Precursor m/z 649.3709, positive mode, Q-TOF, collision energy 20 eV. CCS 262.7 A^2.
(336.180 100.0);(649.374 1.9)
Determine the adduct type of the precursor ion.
[2M+Na]+
What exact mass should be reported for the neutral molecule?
313.1903
Suggest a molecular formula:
C17H23N5O
Parent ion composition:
C34H46N10NaO2+
MS2 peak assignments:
336.180 C17H23N5NaO+
Hydrogen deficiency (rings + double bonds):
9
